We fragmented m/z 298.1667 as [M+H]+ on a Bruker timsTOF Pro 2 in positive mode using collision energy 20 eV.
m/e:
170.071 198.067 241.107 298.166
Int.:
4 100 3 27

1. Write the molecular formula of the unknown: C16H19N5O
2. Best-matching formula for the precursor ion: C16H20N5O+
3. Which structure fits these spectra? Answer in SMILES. CC1CNCCN1C(=O)c1cccc(Nc2cnccn2)c1
